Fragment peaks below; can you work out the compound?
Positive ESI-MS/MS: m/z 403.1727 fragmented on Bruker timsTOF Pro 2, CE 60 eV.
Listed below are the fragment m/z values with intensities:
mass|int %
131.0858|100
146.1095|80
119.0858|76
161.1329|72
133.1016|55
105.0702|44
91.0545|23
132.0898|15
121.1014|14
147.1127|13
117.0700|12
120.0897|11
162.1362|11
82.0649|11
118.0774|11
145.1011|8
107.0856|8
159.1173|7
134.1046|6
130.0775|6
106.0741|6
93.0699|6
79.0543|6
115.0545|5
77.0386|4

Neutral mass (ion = [M+H]+): 403.1727 - 1.0073 = 402.1654 Da.
Taking C18H30N2O4S2 from the 130 candidates at 10 ppm (+1.8 ppm error, RDBE 5).
Fragments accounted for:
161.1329 C12H17+, loss of C6H14N2O4S2
159.1173 C12H15+, loss of C6H16N2O4S2
146.1095 C11H14+, loss of C7H17N2O4S2
145.1011 C11H13+, loss of C7H18N2O4S2
107.0856 C8H11+, loss of C10H20N2O4S2
105.0702 C8H9+, loss of C10H22N2O4S2
82.0649 C5H8N+, loss of C13H23NO4S2
77.0386 C6H5+, loss of C12H26N2O4S2; phenyl
Confirmed: c1(S(=O)(=O)N2CCC(NS(C)(=O)=O)CC2)c(C)cc(C(C)(C)C)cc1C (C18H30N2O4S2).
